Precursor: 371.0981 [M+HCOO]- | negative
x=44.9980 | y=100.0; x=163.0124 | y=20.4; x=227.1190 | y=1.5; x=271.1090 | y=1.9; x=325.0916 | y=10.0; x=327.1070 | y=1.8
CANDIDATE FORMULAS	C14H13F3N4O2 (+2.6 ppm), C13H24Cl2N2OS (+3.9 ppm), C11H17ClF6N2 (+4.5 ppm), C12H18N6OS2 (+4.7 ppm); 34 CHNOPSFCl formulas within 5 ppm
FORMULA	C14H13F3N4O2
FRAGMENTS	325.0916 C14H12F3N4O2-; 163.0124 C5H2F3N2O-
SMILES	c1cncc(CC(=O)NCCn2nc(C(F)(F)F)ccc2=O)c1
INSTRUMENT	Orbitrap ID-X
COLLISION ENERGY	NCE 15%
